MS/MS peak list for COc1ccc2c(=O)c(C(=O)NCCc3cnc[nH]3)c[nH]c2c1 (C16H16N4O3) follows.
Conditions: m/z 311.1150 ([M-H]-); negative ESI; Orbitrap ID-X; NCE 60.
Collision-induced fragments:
110.0717 66 C5H8N3-
159.0316 100
173.0473 18
174.0551 40 C10H8NO2-
184.0263 21 C10H4N2O2-
186.0188 82 C10H4NO3-
202.0372 57 C10H6N2O3-
203.0452 21 C10H7N2O3-
215.0451 15 C11H7N2O3-
217.0607 22 C11H9N2O3-
